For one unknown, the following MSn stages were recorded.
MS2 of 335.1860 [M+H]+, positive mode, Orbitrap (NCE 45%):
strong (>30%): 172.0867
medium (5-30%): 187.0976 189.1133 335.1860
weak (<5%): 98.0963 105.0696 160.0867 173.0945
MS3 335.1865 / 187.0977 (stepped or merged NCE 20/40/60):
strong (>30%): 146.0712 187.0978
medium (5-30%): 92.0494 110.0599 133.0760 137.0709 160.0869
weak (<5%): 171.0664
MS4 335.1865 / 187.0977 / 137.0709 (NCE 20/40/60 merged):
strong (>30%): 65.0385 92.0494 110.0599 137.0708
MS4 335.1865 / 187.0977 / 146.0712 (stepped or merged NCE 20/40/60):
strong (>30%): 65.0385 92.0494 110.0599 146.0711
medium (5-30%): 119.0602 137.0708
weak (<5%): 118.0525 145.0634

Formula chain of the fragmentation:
C20H23N4O+, minus C10H12O gives C10H11N4+, minus C2H3N gives C8H8N3+
{"formula": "C20H22N4O", "smiles": "Cc1ccccc1CCC(=O)NCc1ccc(-c2cnn(C)c2)nc1"}
